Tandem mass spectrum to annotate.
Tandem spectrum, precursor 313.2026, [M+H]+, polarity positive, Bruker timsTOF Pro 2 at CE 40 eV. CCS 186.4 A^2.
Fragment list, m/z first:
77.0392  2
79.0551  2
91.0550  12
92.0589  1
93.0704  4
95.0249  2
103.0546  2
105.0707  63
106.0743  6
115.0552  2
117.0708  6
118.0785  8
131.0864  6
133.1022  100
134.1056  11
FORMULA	C18H24N4O
SMILES	CC(C)c1ccc(CN2CCN(C(=O)c3cn[nH]c3)CC2)cc1
